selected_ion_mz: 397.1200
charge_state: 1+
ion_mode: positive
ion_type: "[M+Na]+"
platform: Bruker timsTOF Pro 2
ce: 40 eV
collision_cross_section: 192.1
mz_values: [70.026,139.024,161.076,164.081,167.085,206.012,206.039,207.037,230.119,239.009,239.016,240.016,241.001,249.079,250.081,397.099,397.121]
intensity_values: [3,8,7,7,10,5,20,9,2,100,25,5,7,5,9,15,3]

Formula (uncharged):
C19H22N2O4S
Assign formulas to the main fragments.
249.079 C11H16NNaO2S+, 239.009 C7H8N2NaO4S+, 206.012 C7H7N2NaO2S+
Give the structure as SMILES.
N1(C(=O)c2ccc(S(=O)(=O)NC)o2)CC2CCCCC21c1ccccc1
